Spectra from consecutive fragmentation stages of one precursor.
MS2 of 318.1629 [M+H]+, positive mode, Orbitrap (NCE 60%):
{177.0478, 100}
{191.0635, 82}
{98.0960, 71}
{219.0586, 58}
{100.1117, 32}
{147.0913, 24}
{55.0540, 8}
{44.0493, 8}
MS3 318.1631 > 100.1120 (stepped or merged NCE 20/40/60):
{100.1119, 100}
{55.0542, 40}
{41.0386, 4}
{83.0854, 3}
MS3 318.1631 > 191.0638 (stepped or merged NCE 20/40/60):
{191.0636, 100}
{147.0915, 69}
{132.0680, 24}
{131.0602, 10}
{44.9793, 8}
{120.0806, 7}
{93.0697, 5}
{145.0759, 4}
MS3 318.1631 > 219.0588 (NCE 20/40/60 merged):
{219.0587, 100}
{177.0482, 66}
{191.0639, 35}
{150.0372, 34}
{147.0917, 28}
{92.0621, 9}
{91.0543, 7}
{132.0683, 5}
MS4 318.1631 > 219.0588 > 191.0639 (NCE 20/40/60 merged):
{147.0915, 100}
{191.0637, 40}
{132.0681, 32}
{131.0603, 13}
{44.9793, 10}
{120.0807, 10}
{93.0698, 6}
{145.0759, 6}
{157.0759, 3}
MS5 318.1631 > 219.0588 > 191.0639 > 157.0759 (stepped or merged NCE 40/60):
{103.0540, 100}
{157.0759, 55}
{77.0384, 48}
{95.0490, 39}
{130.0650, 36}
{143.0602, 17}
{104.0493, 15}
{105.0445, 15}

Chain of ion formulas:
C17H24N3OS+ -(C11H10N2OS)-> C6H14N+
C17H24N3OS+ -(C7H13NO)-> C10H11N2S+
C17H24N3OS+ -(C6H13N)-> C11H11N2OS+ -(CO)-> C10H11N2S+ -(H2S)-> C10H9N2+
{"formula": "C17H23N3OS", "smiles": "Cc1cc2nc(SCC(=O)N3CCCCCC3)[nH]c2cc1C"}
